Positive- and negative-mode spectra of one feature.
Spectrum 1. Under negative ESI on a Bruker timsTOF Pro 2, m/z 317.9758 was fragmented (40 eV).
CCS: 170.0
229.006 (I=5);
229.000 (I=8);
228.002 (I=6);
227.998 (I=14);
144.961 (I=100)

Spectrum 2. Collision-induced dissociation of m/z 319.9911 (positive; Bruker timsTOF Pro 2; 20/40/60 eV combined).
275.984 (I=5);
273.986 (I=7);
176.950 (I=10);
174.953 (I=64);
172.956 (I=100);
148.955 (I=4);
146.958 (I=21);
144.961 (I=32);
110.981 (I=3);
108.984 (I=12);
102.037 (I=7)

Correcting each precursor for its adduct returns 318.9831 from 317.9758 as [M-H]-, 318.9838 from 319.9911 as [M+H]+.
Composition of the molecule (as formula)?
C12H11Cl2NO3S
Fragmentation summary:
from the [M+H]+ precursor, 273.986 C11H10Cl2NOS+, 172.956 C7H3Cl2O+, 144.961 C6H3Cl2+, 108.984 C6H2Cl+, 102.037 C4H8NS+
Enter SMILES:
O=C(NC1(C(=O)O)CCSC1)c1ccc(Cl)cc1Cl
What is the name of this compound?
3-(2,4-dichlorobenzamido)thiolane-3-carboxylic acid
